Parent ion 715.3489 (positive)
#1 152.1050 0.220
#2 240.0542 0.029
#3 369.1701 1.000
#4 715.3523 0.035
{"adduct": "[2M+Na]+", "formula": "C18H23FN4O2", "precursor_ion": "C36H46F2N8NaO4+", "smiles": "Cc1cc(NC(=O)N2CCCC2C(C)(C)O)nn1-c1cccc(F)c1", "instrument": "Bruker timsTOF Pro 2", "collision_energy": "stepped 20/40/60 eV", "ccs": "260.9"}
